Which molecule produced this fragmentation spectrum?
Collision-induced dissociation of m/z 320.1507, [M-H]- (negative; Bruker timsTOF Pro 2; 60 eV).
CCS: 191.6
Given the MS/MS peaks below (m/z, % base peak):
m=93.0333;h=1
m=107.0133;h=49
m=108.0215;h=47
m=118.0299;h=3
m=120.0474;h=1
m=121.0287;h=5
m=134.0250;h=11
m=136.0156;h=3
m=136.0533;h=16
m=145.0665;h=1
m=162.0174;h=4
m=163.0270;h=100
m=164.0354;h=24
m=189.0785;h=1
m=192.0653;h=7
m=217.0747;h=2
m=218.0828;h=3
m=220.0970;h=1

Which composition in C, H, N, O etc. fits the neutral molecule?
C17H23NO5
What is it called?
1-(3,4-diethoxybenzoyl)-3-methylpyrrolidine-3-carboxylic acid
Putative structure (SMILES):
CCOc1ccc(C(=O)N2CCC(C)(C(=O)O)C2)cc1OCC
